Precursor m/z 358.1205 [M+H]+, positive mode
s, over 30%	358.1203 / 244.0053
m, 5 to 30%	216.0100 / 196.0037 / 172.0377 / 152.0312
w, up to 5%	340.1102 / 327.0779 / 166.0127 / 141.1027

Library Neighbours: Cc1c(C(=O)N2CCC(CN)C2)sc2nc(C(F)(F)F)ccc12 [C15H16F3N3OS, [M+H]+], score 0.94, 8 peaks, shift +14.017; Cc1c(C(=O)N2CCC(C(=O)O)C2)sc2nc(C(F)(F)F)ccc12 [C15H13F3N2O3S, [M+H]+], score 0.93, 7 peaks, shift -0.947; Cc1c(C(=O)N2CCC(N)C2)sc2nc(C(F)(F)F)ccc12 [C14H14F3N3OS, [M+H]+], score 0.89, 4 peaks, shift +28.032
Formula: C16H18F3N3OS
Groups: amide; secondary amine; pyridine; pyrrolidine; thiophene; trifluoromethyl
Smiles: CNCC1CCN(C(=O)c2sc3nc(C(F)(F)F)ccc3c2C)C1
Instrument: Bruker timsTOF Pro 2
Collision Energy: stepped 20/40/60 eV
Ccs: 184.4
